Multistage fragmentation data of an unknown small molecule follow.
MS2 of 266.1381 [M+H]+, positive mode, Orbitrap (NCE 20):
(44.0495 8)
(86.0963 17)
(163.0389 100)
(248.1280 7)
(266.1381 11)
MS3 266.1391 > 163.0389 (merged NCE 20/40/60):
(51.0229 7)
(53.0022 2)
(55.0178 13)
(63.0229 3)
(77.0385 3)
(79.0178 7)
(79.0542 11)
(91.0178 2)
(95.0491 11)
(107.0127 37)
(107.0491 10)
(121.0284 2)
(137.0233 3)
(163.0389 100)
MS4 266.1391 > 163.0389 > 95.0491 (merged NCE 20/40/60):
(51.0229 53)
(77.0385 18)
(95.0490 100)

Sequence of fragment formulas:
C14H20NO4+ -(C5H13NO)-> C9H7O3+ -(C3O2)-> C6H7O+
Formula	C14H19NO4
Smiles	c1cc2c(c(C(=O)N(C)CCC(C)O)c1)OCCO2
